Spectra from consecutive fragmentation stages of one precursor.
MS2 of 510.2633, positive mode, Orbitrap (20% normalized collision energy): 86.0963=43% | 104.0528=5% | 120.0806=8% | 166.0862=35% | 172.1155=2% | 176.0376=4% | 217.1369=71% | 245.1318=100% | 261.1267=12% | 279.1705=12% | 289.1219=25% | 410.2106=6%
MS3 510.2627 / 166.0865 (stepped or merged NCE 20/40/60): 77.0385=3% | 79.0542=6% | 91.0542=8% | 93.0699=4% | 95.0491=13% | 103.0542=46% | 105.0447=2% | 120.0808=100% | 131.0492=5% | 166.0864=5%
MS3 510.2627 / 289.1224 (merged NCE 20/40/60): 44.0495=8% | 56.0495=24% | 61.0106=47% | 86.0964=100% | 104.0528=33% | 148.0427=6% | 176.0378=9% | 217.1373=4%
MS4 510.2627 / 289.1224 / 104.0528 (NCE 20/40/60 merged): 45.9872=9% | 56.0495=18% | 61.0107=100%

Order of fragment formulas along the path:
C25H40N3O6S+, minus C16H28N2O4S gives C9H12NO2+
Q: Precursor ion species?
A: [M+H]+
Q: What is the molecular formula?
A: C25H39N3O6S
Q: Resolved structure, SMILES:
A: CSCCC(NC(=O)OC(C)(C)C)C(=O)NC(CC(C)C)C(=O)NC(Cc1ccccc1)C(=O)O
Q: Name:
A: Boc-Met-Leu-Phe-OH
